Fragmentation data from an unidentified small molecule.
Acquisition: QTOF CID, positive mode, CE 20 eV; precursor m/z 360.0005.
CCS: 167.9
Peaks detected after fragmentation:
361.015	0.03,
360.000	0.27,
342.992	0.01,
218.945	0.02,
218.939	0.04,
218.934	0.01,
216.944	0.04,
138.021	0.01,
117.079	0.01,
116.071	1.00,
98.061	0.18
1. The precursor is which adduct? [M+H]+
2. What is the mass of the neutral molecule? 358.9924
3. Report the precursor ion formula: C14H16BrClNO3+
4. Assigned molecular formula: C14H15BrClNO3
5. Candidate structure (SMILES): N1(C(=O)CCc2cc(Cl)ccc2Br)CCC(C(=O)O)C1
